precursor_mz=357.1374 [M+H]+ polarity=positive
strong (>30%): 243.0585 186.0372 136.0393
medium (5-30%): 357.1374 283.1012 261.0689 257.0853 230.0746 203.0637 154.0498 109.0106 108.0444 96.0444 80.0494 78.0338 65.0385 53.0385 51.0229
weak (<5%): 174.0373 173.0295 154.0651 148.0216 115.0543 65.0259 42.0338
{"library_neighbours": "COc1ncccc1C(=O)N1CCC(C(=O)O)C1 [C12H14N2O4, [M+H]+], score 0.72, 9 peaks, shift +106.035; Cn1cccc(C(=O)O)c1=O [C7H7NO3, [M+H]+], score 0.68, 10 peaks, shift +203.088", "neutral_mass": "356.1307", "candidate_formulas": "C10H21F5N4O2S (-1.2 ppm), C18H20N4O2S (-1.6 ppm), C11H23ClFN6O2P (+2.4 ppm), C11H20N10S2 (-3.5 ppm), C13H24O11 (-4.9 ppm); 40 CHNOPSFCl formulas within 5 ppm", "formula": "C18H20N4O2S", "fragments": "283.1012 C15H15N4S+, 257.0853 C13H13N4S+, 53.0385 C4H5+", "instrument": "Orbitrap ID-X, MSn scans merged into one pseudo-MS2", "collision_energy": "merged NCE 20/30/40/45/60"}
